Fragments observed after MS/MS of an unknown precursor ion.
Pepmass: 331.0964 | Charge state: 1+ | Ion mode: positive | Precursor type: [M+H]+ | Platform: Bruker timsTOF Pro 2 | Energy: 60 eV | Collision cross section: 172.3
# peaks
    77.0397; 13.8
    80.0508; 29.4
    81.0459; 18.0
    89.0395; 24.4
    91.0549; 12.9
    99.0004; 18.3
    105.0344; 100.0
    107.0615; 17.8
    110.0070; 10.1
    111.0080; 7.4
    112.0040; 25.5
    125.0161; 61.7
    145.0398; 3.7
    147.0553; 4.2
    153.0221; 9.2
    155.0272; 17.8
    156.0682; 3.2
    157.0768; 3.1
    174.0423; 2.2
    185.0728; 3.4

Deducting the [M+H]+ adduct from the precursor gives 331.0964 - 1.0073 = 330.0891 Da.
Of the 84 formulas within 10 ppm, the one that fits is C16H15ClN4O2 (+2.3 ppm, RDBE 11).
Fragment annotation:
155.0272 C8H8ClO+, loss of C8H8N4O
125.0161 C7H6Cl+, loss of C9H10N4O2; chlorobenzyl
105.0344 C7H5O+, loss of C9H11ClN4O
99.0004 C5H4Cl+, loss of C11H12N4O2
91.0549 C7H7+, loss of C9H9ClN4O2; benzyl/tropylium
89.0395 C7H5+, loss of C9H11ClN4O2
81.0459 C4H5N2+, loss of C12H11ClN2O2
77.0397 C6H5+, loss of C10H11ClN4O2; phenyl
Annotation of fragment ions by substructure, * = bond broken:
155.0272 *Cc1cccc(OC)c1Cl
125.0161 *Cc1cccc(*)c1Cl
105.0344 *c1cccc(OC)c1*
Conclusion: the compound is COc1cccc(Cc2noc(C3(n4cccn4)CC3)n2)c1Cl, formula C16H15ClN4O2.
